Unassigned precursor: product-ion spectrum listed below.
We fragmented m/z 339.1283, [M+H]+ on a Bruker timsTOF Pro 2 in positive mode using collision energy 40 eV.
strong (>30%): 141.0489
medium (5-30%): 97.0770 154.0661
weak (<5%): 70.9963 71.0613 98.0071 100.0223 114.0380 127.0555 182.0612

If [M+H]+ is correct, the neutral compound is 339.1283 - 1.0073 = 338.1210 Da.
Elemental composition C18H18N4OS (+2.6 ppm, RDBE 12), picked from 71 formulas within 10 ppm.
Interpretation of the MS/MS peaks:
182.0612 C12H8NO+, loss of C6H11N3S
154.0661 C11H8N+, loss of C7H11N3OS
141.0489 C6H9N2S+, loss of C12H10N2O
The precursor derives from N-{[2-(dimethylamino)-1,3-thiazol-4-yl]methyl}-5-phenylpyridine-3-carboxamide (C18H18N4OS), SMILES CN(C)c1nc(CNC(=O)c2cncc(-c3ccccc3)c2)cs1.
